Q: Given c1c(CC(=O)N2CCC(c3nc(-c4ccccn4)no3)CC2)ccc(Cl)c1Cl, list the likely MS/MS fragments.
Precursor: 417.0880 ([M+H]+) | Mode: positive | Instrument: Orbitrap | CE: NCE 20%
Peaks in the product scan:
- above 30% of base peak: 417.087
- 5-30%: 231.124
- below 5%: 120.055
